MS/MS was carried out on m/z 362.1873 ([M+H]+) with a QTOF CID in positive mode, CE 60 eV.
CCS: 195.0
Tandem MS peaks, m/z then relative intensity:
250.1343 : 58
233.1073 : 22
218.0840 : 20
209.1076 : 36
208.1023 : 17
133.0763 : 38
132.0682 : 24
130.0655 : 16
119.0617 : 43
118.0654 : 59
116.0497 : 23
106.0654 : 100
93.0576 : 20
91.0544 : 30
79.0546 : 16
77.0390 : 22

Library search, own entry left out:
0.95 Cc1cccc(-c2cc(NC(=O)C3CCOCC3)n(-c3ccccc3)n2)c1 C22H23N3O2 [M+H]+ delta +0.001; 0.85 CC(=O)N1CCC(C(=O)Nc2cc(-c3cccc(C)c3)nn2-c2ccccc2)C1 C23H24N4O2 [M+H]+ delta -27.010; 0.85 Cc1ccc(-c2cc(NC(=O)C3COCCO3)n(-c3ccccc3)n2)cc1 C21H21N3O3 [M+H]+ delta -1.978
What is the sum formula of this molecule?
C22H23N3O2
Write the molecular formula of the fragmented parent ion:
C22H24N3O2+
Key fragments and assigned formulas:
250.1343 C16H16N3+, 91.0544 C7H7+, 77.0390 C6H5+
Compound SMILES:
c1cc(C)ccc1-c1cc(NC(=O)C2CCOCC2)n(-c2ccccc2)n1
Which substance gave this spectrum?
N-[3-(4-methylphenyl)-1-phenyl-1H-pyrazol-5-yl]oxane-4-carboxamide
